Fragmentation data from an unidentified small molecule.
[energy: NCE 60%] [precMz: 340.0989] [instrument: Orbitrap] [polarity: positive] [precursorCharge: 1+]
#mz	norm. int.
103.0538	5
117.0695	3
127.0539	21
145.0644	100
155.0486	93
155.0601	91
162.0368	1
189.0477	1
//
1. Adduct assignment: [M+H]+
2. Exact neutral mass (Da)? 339.0929
3. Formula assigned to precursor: C19H18NO3S+
4. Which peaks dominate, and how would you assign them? 155.0486 C11H7O+; 127.0539 C10H7+
5. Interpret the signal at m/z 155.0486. C11H7O+
6. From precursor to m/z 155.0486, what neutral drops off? C8H11NO2S
7. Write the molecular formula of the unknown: C19H17NO3S
8. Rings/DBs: 12
9. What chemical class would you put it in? Benzenoids > Naphthalenes > Naphthalenecarboxylic acids and derivatives
10. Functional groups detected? ester, amide, methoxy, benzene ring, thiophene
11. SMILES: CCc1cc(C(=O)OC)c(NC(=O)c2cccc3ccccc23)s1
